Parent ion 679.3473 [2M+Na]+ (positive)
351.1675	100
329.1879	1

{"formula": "C19H24N2O3", "fragments": "351.1675 C19H24N2NaO3+", "instrument": "Bruker timsTOF Pro 2", "collision_energy": "stepped 20/40/60 eV", "ccs": "250.0"}
